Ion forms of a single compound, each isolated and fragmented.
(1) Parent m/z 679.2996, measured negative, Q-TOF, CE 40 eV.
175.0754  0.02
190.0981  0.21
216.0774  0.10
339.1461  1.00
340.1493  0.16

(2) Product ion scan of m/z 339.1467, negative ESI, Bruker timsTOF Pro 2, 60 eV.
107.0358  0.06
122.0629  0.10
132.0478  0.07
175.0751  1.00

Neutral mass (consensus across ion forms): 340.1534 from 679.2996 as [2M-H]-; 340.1540 from 339.1467 as [M-H]-
{"formula": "C18H20N4O3", "fragments": "from the [M-H]- precursor, 122.0629 C7H8NO-", "smiles": "COc1cccc(NC(=O)Cc2c(C)nc3c(c2C)c(=O)[nH]n3C)c1"}
